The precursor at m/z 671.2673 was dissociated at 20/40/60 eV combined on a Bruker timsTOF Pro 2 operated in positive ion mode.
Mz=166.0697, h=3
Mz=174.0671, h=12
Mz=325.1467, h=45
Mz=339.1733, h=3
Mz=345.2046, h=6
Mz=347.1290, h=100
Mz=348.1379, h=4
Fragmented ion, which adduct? [2M+Na]+. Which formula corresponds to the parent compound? C18H17FN4O. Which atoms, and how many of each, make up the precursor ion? C36H34F2N8NaO2+.
